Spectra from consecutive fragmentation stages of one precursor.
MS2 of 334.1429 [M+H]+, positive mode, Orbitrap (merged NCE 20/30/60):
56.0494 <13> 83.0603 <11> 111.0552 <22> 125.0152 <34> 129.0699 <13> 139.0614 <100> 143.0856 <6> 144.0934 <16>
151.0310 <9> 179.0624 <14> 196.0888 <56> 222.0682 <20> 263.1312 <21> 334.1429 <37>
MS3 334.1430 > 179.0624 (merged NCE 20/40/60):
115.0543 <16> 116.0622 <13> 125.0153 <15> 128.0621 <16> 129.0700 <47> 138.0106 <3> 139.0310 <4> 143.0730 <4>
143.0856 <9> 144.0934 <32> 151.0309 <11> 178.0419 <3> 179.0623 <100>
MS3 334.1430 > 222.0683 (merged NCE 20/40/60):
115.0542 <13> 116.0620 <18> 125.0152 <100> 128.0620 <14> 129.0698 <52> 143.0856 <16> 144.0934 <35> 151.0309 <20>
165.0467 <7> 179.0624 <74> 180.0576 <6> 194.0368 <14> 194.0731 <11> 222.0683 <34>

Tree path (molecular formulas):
C16H21ClN5O+ -(C5H9N5O)-> C11H12Cl+
C16H21ClN5O+ -(C4H8N4)-> C12H13ClNO+
- Deduce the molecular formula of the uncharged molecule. C16H20ClN5O
- What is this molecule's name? 4-(4-chlorophenyl)-N-(1,5-dimethyl-1H-1,2,3-triazol-4-yl)piperidine-1-carboxamide
- In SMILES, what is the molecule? Cc1c(NC(=O)N2CCC(c3ccc(Cl)cc3)CC2)nnn1C
